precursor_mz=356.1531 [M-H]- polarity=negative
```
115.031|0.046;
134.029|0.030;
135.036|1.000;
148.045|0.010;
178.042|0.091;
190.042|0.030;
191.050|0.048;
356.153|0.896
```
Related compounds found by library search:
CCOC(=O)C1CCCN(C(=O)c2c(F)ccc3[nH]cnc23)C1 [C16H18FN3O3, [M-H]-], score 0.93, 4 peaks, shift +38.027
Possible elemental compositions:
C18H20FN5O2 (+0.8 ppm), C15H24ClF4N3 (+2.5 ppm), C10H24FN7O4S (+2.6 ppm), C16H19F4N5 (+7.6 ppm); 50 CHNOPSFCl formulas within 10 ppm
Based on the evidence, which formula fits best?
C18H20FN5O2
What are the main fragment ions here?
178.042 C8H5FN3O-; 135.036 C7H4FN2-; 115.031 C7H3N2-
Hydrogen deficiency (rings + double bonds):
11
What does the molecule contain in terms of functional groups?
amide, benzene ring, imidazole, pyrazole, aryl fluoride
What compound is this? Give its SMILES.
Cn1nccc1C1OCCCC1CNC(=O)c1cc(F)cc2[nH]cnc12
Instrument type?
Bruker timsTOF Pro 2
Energy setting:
40 eV
CCS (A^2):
182.5
